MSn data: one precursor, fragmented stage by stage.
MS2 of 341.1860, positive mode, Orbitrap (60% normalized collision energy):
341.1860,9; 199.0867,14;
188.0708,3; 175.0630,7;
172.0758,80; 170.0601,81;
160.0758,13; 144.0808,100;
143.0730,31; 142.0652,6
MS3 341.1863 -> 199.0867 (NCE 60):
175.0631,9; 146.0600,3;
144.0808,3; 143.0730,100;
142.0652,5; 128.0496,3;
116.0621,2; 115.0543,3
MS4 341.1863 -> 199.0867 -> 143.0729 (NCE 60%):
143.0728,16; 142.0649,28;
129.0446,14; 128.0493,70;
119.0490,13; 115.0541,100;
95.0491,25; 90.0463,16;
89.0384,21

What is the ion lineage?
C20H25N2O3+ -(C8H14O2)-> C12H11N2O+ -(C2H2NO)-> C10H9N+
How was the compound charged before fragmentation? [M+H]+. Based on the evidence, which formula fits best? C20H24N2O3. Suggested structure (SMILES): Cc1ccc2cc(C(=O)N3CC(C)OC4(CCOCC4)C3)ccc2n1.
